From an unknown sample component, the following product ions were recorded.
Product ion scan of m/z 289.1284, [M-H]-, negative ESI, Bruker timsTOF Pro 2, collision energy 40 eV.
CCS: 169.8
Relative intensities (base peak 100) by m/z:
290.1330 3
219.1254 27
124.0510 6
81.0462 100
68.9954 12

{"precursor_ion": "C12H16F3N4O-", "fragments": "219.1254 C11H15N4O-; 124.0510 C5H6N3O-; 81.0462 C4H5N2-; 68.9954 CF3-", "formula": "C12H17F3N4O", "name": "3-methyl-N-[1-methyl-6-(trifluoromethyl)piperidin-3-yl]-1H-pyrazole-5-carboxamide", "smiles": "Cc1cc(C(=O)NC2CCC(C(F)(F)F)N(C)C2)[nH]n1"}
